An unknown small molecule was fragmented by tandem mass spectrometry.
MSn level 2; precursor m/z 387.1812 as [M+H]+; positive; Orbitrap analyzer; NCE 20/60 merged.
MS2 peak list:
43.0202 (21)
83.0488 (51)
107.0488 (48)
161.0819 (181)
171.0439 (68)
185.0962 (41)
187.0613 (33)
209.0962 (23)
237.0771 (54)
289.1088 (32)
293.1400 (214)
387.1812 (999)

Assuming [M+H]+, what neutral mass results? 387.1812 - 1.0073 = 386.1739 Da.
Candidates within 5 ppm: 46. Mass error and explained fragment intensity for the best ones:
C13H20F2N10O2 +0.1 ppm, 90%
C23H22N4O2 -0.9 ppm, 97%
C14H24FN8O2P -1.2 ppm, 90%
C16H19FN10O +3.1 ppm, 88%
C20H23FN4O3 -3.9 ppm, 93%
Fragments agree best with C23H22N4O2, which has 15 rings plus double bonds and a -0.9 ppm error.
Peak-by-peak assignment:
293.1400 C17H17N4O+, loss of C6H6O
237.0771 C13H9N4O+, loss of C10H14O
185.0962 C13H13O+, loss of C10H10N4O
171.0439 C11H7O2+, loss of C12H16N4
161.0819 C8H9N4+, loss of C15H14O2
107.0488 C7H7O+, loss of C16H16N4O
83.0488 C5H7O+, loss of C18H16N4O
Which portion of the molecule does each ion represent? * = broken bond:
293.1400 *C1C2=C(CC(C)(C)CC2=O)Nc2nc(-c3ccccc3)nn21
161.0819 *Nc1nc(-c2ccccc2)nn1*
107.0488 *C(*)c1cccc(O)c1
83.0488 *C(=O)CC(*)(C)C
Candidate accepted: CC1(C)CC(=O)C2=C(C1)Nc1nc(-c3ccccc3)nn1C2c1cccc(O)c1, C23H22N4O2.
